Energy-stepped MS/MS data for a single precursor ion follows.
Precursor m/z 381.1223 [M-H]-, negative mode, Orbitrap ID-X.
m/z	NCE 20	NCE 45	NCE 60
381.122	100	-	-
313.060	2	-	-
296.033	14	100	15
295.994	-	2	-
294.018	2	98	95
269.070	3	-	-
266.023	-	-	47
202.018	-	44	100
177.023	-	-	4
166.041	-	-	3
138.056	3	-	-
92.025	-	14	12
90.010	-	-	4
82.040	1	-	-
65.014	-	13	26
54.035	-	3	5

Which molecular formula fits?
C19H19ClN6O
Output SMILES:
CC(CN(C)C)Oc1nc(Nc2cc3cccc(Cl)c3cn2)cnc1C#N
